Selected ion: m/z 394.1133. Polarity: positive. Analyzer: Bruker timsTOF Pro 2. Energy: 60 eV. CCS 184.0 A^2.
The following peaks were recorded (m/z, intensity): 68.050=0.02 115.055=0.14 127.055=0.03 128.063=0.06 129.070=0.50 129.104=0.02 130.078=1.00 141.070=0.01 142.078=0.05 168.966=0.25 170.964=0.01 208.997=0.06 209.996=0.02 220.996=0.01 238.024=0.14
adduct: [M+H]+
formula: C18H24BrN3O2
groups: amide, tertiary amine, benzene ring, pyrrolidine, aryl bromide
smiles: O=C(CN1CCCC1c1cccc(Br)c1)NCC(=O)N1CCCC1
